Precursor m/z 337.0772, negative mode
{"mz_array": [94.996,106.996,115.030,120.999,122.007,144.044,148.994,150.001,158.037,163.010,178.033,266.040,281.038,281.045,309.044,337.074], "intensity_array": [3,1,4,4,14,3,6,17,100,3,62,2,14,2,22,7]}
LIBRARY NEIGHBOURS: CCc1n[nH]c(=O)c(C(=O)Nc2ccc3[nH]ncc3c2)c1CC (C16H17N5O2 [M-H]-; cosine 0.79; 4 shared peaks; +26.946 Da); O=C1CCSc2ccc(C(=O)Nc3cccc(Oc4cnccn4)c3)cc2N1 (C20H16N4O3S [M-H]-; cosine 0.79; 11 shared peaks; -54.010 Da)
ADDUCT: [M-H]-
NEUTRAL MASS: 338.0837
CANDIDATE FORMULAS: C12H18O11 (-1.3 ppm), C17H14N4O2S (+2.2 ppm), C11H16F2N4O4S (-4.6 ppm), C11H17Cl2FN6O (+5.9 ppm); 104 CHNOPSFCl formulas within 10 ppm
FORMULA: C17H14N4O2S
FRAGMENTS: 309.044 C15H9N4O2S-, 178.033 C9H8NOS-, 158.037 C8H4N3O-, 150.001 C7H4NOS-, 144.044 C9H6NO-, 122.007 C6H4NS-, 120.999 C6H3NS-, 115.030 C7H3N2-
RDBE: 13
SMILES: O=C1CCSc2ccc(C(=O)Nc3ccc4[nH]ncc4c3)cc2N1
NAME: N-(1H-indazol-5-yl)-4-oxo-2,3,4,5-tetrahydro-1,5-benzothiazepine-7-carboxamide
INSTRUMENT: Bruker timsTOF Pro 2
COLLISION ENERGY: 40 eV
CCS: 185.8
